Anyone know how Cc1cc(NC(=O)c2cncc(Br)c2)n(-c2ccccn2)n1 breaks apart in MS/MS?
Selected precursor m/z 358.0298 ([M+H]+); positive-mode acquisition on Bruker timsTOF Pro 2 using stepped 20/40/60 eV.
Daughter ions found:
ABUNDANT [above 30% of base peak] at m/z 155.945 183.940 262.993 358.030.
LESS ABUNDANT [5-30%] at m/z 76.018 340.020.
LOW ABUNDANCE [below 5%] at m/z 75.010 78.034 128.934 158.071 201.078.
Ion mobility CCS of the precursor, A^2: 175.8
